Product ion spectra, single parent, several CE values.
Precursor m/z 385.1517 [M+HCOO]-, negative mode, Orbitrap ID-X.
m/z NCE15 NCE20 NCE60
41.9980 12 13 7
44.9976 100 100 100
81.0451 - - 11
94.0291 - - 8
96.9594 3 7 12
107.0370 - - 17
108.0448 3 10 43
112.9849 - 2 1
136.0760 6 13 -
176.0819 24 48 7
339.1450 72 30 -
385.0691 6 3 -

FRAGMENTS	339.1450 C18H19N4O3-; 108.0448 C6H6NO-; 81.0451 C4H5N2-; 41.9980 CNO-
FORMULA	C18H20N4O3
SMILES	CCOc1ccccc1NC(=O)NCc1ccc(-c2ccnn2C)o1
